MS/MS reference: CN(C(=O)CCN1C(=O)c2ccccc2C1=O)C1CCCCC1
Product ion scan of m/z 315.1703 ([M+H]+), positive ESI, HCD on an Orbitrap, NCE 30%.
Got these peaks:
59.049|0.204;
83.085|0.040;
114.128|0.234;
121.065|0.034;
160.039|0.607;
202.050|1.000;
212.118|0.131;
215.081|0.163;
233.092|0.142;
257.128|0.284;
283.145|0.057;
315.170|0.079
